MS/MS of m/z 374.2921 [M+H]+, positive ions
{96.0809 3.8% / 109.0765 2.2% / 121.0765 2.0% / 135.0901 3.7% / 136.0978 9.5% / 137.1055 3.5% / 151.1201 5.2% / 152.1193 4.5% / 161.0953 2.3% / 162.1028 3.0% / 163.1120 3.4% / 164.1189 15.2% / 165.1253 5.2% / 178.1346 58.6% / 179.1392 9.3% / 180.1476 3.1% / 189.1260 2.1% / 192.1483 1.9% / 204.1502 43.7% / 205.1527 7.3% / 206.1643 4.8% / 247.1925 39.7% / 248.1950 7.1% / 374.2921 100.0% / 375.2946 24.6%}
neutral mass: 373.2842
formula: C21H35N5O
fragments: 206.1643 C12H20N3+; 151.1201 C9H15N2+; 136.0978 C8H12N2+; 135.0901 C8H11N2+; 96.0809 C6H10N+
smiles: C1CN(c2cc(C)nc(C(C)C)n2)CCN1C(C)C(=O)N1CCC(C)CC1
name: 2-{4-[6-methyl-2-(propan-2-yl)pyrimidin-4-yl]piperazin-1-yl}-1-(4-methylpiperidin-1-yl)propan-1-one
instrument: Bruker timsTOF Pro 2
collision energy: 20/40/60 eV combined
ccs: 205.5
